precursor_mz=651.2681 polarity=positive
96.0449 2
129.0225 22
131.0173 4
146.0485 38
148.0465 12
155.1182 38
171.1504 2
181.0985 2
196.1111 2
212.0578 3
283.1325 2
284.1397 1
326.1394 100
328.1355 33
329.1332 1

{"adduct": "[2M+H]+", "formula": "C14H20ClN5O2", "fragments": "155.1182 C8H15N2O+; 146.0485 C5H9ClN3+; 129.0225 C5H6ClN2+", "smiles": "Cn1cc(Cl)c(CNC(=O)NCC2CC(=O)N(C3CC3)C2)n1", "instrument": "Bruker timsTOF Pro 2", "collision_energy": "40 eV", "ccs": "242.0"}
